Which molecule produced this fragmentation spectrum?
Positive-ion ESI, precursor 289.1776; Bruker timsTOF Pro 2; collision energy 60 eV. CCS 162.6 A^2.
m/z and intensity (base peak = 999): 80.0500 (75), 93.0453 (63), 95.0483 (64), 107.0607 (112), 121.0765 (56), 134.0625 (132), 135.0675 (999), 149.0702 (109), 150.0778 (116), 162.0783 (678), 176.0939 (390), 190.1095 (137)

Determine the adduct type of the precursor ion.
[M+H]+
Which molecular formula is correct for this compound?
C14H20N6O
Output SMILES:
CCC(=O)N1CCCN(c2ccc3nnc(C)n3n2)CC1
